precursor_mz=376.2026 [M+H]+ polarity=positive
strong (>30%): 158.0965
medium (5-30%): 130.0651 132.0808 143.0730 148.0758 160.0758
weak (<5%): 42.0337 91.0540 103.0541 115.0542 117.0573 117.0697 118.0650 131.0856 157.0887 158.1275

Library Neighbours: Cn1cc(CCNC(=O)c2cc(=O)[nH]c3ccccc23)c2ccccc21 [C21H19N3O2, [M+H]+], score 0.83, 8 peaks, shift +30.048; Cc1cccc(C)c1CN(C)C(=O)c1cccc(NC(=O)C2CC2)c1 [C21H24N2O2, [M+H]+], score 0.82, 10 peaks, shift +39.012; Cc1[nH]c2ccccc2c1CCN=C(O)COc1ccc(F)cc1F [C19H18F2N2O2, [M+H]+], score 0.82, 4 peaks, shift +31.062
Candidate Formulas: C17H31Cl2N5 (-0.9 ppm), C15H27ClFN7O (+1.0 ppm), C23H25N3O2 (+1.7 ppm); 30 CHNOPSFCl formulas within 5 ppm
Formula: C23H25N3O2
Precursor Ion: C23H26N3O2+
Fragments: 160.0758 C10H10NO+; 158.0965 C11H12N+; 143.0730 C10H9N+
Smiles: Cn1cc(CCNC(=O)CCn2ccc3cccc(OC)c32)c2ccccc21
Instrument: Orbitrap ID-X
Collision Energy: NCE 60%
